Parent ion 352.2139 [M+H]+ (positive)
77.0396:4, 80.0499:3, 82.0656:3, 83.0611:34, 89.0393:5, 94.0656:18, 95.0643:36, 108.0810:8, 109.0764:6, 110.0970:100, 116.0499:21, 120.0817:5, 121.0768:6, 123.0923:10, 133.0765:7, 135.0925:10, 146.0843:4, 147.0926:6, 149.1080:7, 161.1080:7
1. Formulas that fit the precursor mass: C20H25N5O (+2.0 ppm), C12H29N7O3S (+3.9 ppm), C15H25F4N5 (+5.7 ppm), C17H29N5OS (-7.6 ppm), C17H35ClNO2P (-7.9 ppm); 23 CHNOPSFCl formulas within 10 ppm
2. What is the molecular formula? C20H25N5O
3. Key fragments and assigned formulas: 161.1080 C10H13N2+, 135.0925 C8H11N2+, 123.0923 C7H11N2+, 116.0499 C8H6N+, 110.0970 C7H12N+, 108.0810 C7H10N+, 94.0656 C6H8N+, 83.0611 C4H7N2+
4. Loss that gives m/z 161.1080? C10H13N3O
5. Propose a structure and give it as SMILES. C(=O)(Cc1ccc(C#N)cc1)NCC1CCCN(C)C1c1cncn1C
6. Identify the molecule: 2-(4-cyanophenyl)-N-{[(2R,3S)-1-methyl-2-(1-methyl-1H-imidazol-5-yl)piperidin-3-yl]methyl}acetamide
7. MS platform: Bruker timsTOF Pro 2
8. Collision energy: 60 eV
9. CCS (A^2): 190.2
